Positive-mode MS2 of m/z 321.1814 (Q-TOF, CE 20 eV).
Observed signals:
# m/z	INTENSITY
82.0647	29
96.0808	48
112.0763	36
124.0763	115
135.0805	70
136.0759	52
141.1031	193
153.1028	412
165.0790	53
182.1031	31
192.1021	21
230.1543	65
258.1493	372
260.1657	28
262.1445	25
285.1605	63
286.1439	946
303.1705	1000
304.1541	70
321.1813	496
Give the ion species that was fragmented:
[M+H]+
Chemical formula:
C17H24N2O4
Tentative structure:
C1CN(C(=O)COc2ccc(CC)cc2)CC(O)(CC(N)=O)C1
